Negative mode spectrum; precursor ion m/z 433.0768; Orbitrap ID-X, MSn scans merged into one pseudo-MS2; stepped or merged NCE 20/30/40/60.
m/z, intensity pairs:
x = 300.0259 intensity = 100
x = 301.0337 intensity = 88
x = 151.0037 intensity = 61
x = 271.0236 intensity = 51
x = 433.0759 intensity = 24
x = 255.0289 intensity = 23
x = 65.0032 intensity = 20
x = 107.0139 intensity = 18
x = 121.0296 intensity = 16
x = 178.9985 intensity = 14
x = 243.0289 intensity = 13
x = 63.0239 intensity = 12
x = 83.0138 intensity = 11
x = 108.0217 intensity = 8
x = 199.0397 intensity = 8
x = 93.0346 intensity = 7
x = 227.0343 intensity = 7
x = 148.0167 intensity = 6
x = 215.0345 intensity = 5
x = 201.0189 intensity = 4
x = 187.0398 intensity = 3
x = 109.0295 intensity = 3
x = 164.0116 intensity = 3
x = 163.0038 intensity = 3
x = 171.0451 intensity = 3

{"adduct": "[M-H]-", "formula": "C20H18O11", "np_class": "Shikimates and Phenylpropanoids; Flavonoids; Flavonols", "smiles": "c1c(-c2oc3cc(O)cc(O)c3c(=O)c2OC2OC(CO)C(O)C2O)ccc(O)c1O", "name": "Avicularin", "reported_from": "Psidium guajava, Polygonum aviculare and others"}
